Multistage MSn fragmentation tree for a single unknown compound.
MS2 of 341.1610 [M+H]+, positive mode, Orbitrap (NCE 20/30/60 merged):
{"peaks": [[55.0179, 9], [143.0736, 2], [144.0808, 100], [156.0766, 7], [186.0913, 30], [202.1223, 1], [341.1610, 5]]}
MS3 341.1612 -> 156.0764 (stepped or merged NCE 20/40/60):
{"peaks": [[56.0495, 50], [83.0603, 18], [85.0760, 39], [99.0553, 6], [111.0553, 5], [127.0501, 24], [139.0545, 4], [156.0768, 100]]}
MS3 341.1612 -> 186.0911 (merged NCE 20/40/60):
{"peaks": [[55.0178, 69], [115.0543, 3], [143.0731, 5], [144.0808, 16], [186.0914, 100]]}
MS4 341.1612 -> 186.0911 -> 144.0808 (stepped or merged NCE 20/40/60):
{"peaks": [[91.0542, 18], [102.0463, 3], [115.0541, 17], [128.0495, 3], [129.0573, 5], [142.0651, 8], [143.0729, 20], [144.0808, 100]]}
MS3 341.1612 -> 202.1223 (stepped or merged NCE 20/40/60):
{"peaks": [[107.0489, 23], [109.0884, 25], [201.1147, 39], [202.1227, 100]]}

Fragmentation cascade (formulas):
C18H21N4O3+ -(C12H11NO)-> C6H10N3O2+
C18H21N4O3+ -(C6H9N3O2)-> C12H12NO+ -(C2H2O)-> C10H10N+
{"formula": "C18H20N4O3", "smiles": "Cc1ccc2[nH]cc(CCC(=O)N3CCN4C(=O)NC(=O)C4C3)c2c1"}
